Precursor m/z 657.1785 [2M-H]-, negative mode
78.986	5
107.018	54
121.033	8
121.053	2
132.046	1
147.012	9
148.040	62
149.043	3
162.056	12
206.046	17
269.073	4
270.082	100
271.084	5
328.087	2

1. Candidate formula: C14H19NO6S
2. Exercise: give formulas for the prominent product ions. 270.082 C12H16NO4S-, 148.040 C8H6NO2-, 107.018 C3H7O2S-
3. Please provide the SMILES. Cc1cc(OCC(=O)O)ccc1NC(=O)CS(=O)(=O)C(C)C
4. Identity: 2-{3-methyl-4-[2-(propane-2-sulfonyl)acetamido]phenoxy}acetic acid
5. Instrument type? Bruker timsTOF Pro 2
6. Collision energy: 60 eV
7. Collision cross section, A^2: 239.1
